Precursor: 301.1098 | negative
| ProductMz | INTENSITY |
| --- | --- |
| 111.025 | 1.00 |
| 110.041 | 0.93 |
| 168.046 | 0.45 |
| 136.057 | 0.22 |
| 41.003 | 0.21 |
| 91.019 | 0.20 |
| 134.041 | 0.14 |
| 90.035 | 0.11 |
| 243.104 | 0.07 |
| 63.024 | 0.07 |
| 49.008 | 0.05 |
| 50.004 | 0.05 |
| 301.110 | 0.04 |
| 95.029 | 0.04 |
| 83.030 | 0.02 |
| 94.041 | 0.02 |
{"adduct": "[M-H]-", "formula": "C15H15FN4O2", "smiles": "O=C(COc1ccc(F)cc1)NC1CN(c2cnccn2)C1", "instrument": "Orbitrap ID-X, MSn scans merged into one pseudo-MS2", "collision_energy": "merged NCE 20/30/40/60"}
